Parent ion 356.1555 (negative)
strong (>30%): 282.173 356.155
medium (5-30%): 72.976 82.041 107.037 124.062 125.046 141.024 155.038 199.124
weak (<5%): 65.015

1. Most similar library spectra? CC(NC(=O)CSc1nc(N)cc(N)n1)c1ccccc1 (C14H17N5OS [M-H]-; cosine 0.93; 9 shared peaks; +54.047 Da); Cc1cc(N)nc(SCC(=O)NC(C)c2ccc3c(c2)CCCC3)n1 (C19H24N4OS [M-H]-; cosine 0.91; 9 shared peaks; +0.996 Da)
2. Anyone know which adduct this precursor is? [M-H]-
3. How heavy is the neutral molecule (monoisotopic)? 357.1623
4. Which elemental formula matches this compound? C18H23N5OS
5. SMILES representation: CC(NC(=O)CSc1nc(N)cc(N)n1)c1ccc2c(c1)CCCC2
6. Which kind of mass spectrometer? Bruker timsTOF Pro 2
7. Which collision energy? stepped 20/40/60 eV
8. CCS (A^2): 185.3
